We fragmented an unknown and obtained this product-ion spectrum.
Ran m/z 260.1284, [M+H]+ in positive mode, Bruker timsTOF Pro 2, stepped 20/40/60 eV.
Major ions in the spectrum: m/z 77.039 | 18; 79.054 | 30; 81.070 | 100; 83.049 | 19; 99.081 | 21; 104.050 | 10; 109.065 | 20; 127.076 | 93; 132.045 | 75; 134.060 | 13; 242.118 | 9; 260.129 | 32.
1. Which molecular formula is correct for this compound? C15H17NO3
2. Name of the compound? N-(1-benzofuran-6-yl)oxepane-4-carboxamide
3. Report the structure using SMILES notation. O=C(Nc1ccc2ccoc2c1)C1CCCOCC1
